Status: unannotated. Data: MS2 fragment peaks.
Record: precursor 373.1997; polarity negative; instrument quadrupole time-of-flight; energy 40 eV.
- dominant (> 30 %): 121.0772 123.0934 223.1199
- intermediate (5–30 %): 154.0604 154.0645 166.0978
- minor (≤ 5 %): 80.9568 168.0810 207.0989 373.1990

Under [M-H]-, neutral M equals 373.1997 + 1.0073 = 374.2070 Da.
Mass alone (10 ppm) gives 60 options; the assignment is C18H26N6O3, error +0.9 ppm, RDBE 9.
Reading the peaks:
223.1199 C10H15N4O2-, loss of C8H10N2O
166.0978 C8H12N3O-, loss of C10H13N3O2
154.0604 C6H8N3O2-, loss of C12H17N3O
123.0934 C7H11N2-, loss of C11H14N4O3
121.0772 C7H9N2-, loss of C11H16N4O3
Suggested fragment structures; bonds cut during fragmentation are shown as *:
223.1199 *NC1CCN(c2cc(=O)n(C)c(=O)n2C)C1
166.0978 *NC(=O)Cc1cc(CC)nn1C
154.0604 *N(*)c1cc(=O)n(C)c(=O)n1C
123.0934 *Cc1cc(CC)nn1C
Note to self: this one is CCc1cc(CC(=O)NC2CCN(c3cc(=O)n(C)c(=O)n3C)C2)n(C)n1, C18H26N6O3.
Closely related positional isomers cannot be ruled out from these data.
